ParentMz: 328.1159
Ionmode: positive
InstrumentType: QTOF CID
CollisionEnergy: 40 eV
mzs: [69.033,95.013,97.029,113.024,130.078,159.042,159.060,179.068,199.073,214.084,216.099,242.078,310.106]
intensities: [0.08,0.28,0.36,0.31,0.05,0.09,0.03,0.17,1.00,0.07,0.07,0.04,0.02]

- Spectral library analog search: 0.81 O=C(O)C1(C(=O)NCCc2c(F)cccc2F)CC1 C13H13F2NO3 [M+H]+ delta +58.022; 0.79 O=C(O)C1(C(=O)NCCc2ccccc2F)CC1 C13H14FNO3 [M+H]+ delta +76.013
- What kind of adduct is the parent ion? [M+H]+
- What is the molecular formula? C16H16F3NO3
- Assign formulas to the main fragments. 216.099 C11H13F3N+, 214.084 C11H11F3N+, 199.073 C11H10F3+, 159.042 C8H6F3+, 113.024 C5H5O3+, 97.029 C5H5O2+, 95.013 C5H3O2+, 69.033 C4H5O+
- SMILES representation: O=C(O)C1(C(=O)N2CCC(c3cccc(C(F)(F)F)c3)C2)CC1
